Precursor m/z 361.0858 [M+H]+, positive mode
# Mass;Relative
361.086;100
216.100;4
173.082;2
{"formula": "C17H14ClFN4O2", "fragments": "216.100 C11H12N4O+", "smiles": "O=C(COc1ccc(F)cc1Cl)NCc1ccc(-n2ccnc2)nc1", "instrument": "Orbitrap ID-X", "collision_energy": "15% (normalized)"}
